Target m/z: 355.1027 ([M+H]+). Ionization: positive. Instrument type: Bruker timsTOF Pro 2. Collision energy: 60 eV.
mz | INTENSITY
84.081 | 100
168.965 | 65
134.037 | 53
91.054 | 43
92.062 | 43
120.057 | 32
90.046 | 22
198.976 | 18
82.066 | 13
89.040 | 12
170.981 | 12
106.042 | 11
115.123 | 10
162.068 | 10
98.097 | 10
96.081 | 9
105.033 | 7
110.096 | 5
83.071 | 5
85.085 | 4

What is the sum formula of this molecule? C16H23BrN2O2
Parent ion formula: C16H24BrN2O2+
What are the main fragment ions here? 198.976 C8H8BrO+, 168.965 C7H6Br+, 120.057 C8H8O+, 92.062 C7H8+, 91.054 C7H7+, 90.046 C7H6+, 84.081 C5H10N+, 82.066 C5H8N+
functional_groups: amide; secondary amine; benzene ring; pyrrolidine; aryl bromide
Identify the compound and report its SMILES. O=C(CCOc1ccc(C)cc1Br)N1CCC(CNC)C1
